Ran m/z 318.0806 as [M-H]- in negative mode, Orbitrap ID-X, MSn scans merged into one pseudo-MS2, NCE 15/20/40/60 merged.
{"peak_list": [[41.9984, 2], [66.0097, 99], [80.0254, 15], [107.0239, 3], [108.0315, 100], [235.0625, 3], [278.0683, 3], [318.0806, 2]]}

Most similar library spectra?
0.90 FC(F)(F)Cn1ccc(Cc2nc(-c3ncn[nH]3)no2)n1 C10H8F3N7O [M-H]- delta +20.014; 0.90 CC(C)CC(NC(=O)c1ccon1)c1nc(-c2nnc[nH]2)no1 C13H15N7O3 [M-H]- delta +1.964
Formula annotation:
C14H11F2N5O2
2D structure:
FC(F)C1Oc2ccccc2CC1c1nc(-c2ncn[nH]2)no1
